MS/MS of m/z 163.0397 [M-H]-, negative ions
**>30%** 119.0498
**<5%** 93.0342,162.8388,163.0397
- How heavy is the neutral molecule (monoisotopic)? 164.0473
- What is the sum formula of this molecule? C9H8O3
- Formula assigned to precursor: C9H7O3-
- Fragment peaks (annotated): 119.0498 C8H7O-
- Unsaturation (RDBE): 6
- How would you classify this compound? Phenylpropanoids and polyketides > Cinnamic acids and derivatives > Hydroxycinnamic acids and derivatives
- Putative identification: p-coumaric acid
- Please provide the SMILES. c1cc(C=CC(=O)O)ccc1O
- Which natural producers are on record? Olea europaea, Vitis vinifera and 294 more
- MS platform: Orbitrap ID-X
- CE: NCE 30%
